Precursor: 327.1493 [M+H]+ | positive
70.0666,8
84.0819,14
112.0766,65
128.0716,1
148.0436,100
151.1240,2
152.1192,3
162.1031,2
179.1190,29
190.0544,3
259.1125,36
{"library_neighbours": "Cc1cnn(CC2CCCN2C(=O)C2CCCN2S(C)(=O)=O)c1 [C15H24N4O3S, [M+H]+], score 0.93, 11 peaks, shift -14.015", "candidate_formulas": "C15H28Cl2O3 (+1.5 ppm), C14H22N4O3S (+2.3 ppm), C11H20F2N4O5 (+5.7 ppm), C12H21F3N4OS (+9.8 ppm); 43 CHNOPSFCl formulas within 10 ppm", "formula": "C14H22N4O3S", "precursor_ion": "C14H23N4O3S+", "diagnostic_ions": "70.0666 = pyrrolinium (proline/pyrrolidine immonium)", "groups": "amide, sulfonamide, pyrrolidine, pyrazole", "smiles": "C(=O)(C1CCCN1S(C)(=O)=O)N1CCCC1Cn1cccn1", "instrument": "Bruker timsTOF Pro 2", "collision_energy": "40 eV", "ccs": "168.5"}
